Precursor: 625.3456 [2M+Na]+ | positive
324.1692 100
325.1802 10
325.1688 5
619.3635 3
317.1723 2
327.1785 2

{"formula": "C17H23N3O2", "fragments": "324.1692 C17H23N3NaO2+", "instrument": "Bruker timsTOF Pro 2", "collision_energy": "20 eV", "ccs": "249.9"}
